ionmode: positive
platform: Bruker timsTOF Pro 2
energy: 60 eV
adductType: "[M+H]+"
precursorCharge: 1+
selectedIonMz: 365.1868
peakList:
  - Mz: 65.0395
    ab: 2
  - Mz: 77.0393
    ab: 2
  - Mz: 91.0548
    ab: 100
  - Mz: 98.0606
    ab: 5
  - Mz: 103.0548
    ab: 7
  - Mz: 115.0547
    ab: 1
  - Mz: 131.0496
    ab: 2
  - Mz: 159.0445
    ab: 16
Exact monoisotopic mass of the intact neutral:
364.1787
Looking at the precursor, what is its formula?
C22H25N2O3+
Best-fit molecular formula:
C22H24N2O3
Propose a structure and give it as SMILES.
Cc1c(C(=O)NCC2CN(Cc3ccccc3)CCO2)oc2ccccc12
Which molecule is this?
N-[(4-benzylmorpholin-2-yl)methyl]-3-methyl-1-benzofuran-2-carboxamide
